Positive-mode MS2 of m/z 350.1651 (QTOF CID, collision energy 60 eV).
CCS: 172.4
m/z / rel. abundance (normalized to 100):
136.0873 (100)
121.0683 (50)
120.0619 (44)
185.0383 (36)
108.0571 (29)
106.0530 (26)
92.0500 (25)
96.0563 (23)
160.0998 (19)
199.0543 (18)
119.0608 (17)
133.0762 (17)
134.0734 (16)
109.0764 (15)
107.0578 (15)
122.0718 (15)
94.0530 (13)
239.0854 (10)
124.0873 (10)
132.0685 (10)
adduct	[M+H]+
formula	C16H23N5O2S
groups	sulfone, pyridine, piperidine
name	5-methanesulfonyl-2-{3-[4-(propan-2-yl)-4H-1,2,4-triazol-3-yl]piperidin-1-yl}pyridine
smiles	CC(C)n1cnnc1C1CCCN(c2ccc(S(C)(=O)=O)cn2)C1
